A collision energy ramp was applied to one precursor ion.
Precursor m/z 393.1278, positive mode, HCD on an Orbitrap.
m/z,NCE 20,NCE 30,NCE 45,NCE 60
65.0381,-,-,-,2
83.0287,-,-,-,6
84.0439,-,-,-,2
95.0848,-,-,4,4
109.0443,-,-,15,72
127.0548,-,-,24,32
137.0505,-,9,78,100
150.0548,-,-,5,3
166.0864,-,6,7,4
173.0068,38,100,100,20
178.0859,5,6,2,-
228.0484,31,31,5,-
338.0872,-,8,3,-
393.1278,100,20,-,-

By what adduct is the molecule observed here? [M+H]+. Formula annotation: C19H21FN2O4S. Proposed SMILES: Cc1cc(S(=O)(=O)N2CC(Oc3cc(C)n(C4CC4)c(=O)c3)C2)ccc1F.
